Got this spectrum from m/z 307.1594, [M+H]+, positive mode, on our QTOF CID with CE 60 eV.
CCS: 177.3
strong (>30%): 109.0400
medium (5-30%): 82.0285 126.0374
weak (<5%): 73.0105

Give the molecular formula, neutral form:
C15H22N4OS
Molecular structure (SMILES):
Cc1cnc(CCN(C)C(=O)c2cn(C(C)C)nc2C)s1
